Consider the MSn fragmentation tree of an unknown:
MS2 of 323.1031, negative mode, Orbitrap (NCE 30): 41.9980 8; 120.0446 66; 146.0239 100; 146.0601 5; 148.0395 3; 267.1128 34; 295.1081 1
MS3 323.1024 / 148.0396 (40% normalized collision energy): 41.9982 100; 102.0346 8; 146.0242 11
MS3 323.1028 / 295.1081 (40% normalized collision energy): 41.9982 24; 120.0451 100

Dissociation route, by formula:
C18H15N2O4-, minus C10H9NO2 gives C8H6NO2-
C18H15N2O4-, minus CO gives C17H15N2O3-
Selected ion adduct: [M-H]-
Which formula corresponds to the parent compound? C18H16N2O4
Enter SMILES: O=C1c2ccccc2C(O)N1CCN1C(=O)c2ccccc2C1O
